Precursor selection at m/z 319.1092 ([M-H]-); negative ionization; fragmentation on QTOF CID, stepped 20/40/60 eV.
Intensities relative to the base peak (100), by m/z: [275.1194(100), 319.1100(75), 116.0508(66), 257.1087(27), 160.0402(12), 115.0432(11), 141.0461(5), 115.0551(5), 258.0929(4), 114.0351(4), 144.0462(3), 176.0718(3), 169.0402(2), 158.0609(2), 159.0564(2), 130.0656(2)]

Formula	C19H16N2O3
Smiles	c12cccc(C(=O)N3Cc4ccccc4CC3C(=O)O)c1[nH]cc2
